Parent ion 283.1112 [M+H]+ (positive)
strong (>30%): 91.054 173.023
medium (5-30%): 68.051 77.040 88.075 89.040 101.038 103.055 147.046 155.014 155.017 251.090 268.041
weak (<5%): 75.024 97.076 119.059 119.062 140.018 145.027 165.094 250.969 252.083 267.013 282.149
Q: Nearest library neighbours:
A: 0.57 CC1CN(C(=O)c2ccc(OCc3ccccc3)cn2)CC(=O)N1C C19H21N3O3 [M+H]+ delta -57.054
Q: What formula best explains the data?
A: C13H18N2O3S
Q: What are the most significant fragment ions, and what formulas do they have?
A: 155.017 C7H7O2S+, 91.054 C7H7+, 89.040 C7H5+, 88.075 C4H10NO+, 68.051 C4H6N+
Q: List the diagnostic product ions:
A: 77.040 = phenyl
Q: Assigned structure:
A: COCCN(CCC#N)S(=O)(=O)c1ccc(C)cc1
Q: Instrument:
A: Bruker timsTOF Pro 2
Q: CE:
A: 20/40/60 eV combined
Q: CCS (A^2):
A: 167.6
